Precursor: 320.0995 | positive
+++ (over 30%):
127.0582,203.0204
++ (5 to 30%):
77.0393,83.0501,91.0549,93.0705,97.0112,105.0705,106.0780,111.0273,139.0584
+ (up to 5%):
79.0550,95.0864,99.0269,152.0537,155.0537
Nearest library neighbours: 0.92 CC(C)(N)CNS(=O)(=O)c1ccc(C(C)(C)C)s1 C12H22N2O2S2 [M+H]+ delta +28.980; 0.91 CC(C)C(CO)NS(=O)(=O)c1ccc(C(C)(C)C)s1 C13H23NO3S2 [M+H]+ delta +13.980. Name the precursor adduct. [M+H]+. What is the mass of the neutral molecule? 319.0912. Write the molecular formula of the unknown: C13H21NO4S2. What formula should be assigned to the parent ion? C13H22NO4S2+. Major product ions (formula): 203.0204 C8H11O2S2+; 139.0584 C8H11S+; 127.0582 C7H11S+. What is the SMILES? CC(C)(C)c1ccc(S(=O)(=O)NCC2(CO)COC2)s1. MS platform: Bruker timsTOF Pro 2. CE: 40 eV. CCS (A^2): 171.3.
